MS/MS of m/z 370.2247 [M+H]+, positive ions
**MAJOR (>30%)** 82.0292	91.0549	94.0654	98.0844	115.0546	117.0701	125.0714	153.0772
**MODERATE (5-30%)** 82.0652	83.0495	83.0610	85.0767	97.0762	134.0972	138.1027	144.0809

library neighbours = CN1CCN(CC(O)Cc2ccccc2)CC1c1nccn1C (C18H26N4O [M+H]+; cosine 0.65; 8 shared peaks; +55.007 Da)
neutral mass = 369.2165
formula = C20H27N5O2
fragments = 153.0772 C6H9N4O+, 125.0714 C6H9N2O+, 117.0701 C9H9+, 115.0546 C9H7+, 98.0844 C5H10N2+, 94.0654 C6H8N+, 91.0549 C7H7+, 82.0292 C4H4NO+
rdbe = 10
name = 2-benzyl-1-methyl-4-[1-(oxan-4-yl)-1H-1,2,3-triazole-4-carbonyl]piperazine
smiles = CN1CCN(C(=O)c2cn(C3CCOCC3)nn2)CC1Cc1ccccc1
instrument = Bruker timsTOF Pro 2
collision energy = 60 eV
ccs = 196.8
